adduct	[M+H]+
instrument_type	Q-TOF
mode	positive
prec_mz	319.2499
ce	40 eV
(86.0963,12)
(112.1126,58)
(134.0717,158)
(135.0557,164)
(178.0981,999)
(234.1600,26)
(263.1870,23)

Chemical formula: C18H30N4O
In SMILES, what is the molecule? CC(C)(C)n1nc(C2CC2)cc1C(=O)NCCN1CCCCC1
